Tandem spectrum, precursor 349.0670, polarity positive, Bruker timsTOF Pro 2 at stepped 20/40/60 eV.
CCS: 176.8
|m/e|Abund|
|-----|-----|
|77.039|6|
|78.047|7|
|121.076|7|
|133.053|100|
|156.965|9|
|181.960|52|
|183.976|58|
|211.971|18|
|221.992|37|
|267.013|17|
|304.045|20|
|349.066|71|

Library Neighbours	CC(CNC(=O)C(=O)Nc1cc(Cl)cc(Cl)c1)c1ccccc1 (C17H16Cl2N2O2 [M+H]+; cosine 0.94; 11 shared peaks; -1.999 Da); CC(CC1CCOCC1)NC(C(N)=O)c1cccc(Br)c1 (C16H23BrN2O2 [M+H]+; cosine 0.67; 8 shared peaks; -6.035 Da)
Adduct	[M+H]+
Formula	C15H17BrN4O
Diagnostic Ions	77.039 = phenyl
Groups	amide, tertiary amine, benzene ring, pyrazole, aryl bromide
Smiles	c1cc(Br)ccc1C(C(N)=O)N1CC(n2cc(C)cn2)C1
